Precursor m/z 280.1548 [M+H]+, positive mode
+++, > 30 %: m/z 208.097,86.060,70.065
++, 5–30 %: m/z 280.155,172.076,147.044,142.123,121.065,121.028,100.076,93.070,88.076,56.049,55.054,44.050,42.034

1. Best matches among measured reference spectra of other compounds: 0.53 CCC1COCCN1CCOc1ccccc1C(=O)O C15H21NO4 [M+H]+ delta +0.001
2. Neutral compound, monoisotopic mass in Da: 279.1471
3. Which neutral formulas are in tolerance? C15H21NO4 (+1.7 ppm), C12H22FNO5 (-2.4 ppm), C8H18F5N5 (-2.6 ppm), C16H17N5 (-3.1 ppm), C10H22ClN5O2 (+4.7 ppm); 7 CHNOPSFCl formulas within 5 ppm
4. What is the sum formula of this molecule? C15H21NO4
5. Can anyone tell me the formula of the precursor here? C15H22NO4+
6. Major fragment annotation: 208.097 C11H14NO3+; 142.123 C8H16NO+; 100.076 C5H10NO+; 88.076 C4H10NO+; 86.060 C4H8NO+; 70.065 C4H8N+; 55.054 C4H7+; 42.034 C2H4N+
7. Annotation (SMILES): CCC1COCCN1CCOc1cccc(C(=O)O)c1
8. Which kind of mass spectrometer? Orbitrap ID-X
9. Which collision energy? NCE 45%
